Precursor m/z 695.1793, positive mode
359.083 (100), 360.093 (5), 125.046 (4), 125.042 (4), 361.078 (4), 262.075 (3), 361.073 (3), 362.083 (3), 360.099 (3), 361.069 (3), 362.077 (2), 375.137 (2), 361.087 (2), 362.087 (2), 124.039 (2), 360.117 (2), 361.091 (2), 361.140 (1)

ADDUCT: [2M+Na]+
NEUTRAL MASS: 336.0944
FORMULA: C16H17FN2O3S
GROUPS: amide; methoxy; carbamate; benzene ring; thiophene; aryl fluoride
SMILES: COC(=O)NCCC(=O)N(Cc1cccs1)c1ccc(F)cc1
INSTRUMENT: Bruker timsTOF Pro 2
COLLISION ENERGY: 60 eV
CCS: 255.6
